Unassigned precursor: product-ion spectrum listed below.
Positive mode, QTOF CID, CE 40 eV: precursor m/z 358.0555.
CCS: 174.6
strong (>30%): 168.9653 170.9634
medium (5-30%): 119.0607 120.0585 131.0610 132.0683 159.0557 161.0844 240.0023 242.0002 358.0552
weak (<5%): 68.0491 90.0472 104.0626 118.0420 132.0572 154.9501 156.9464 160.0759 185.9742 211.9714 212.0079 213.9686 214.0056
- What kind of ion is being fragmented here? [M+H]+
- Which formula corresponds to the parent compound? C17H16BrN3O
- Candidate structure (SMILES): CN(Cc1ccc(Br)cc1)C(=O)Cn1cnc2ccccc21
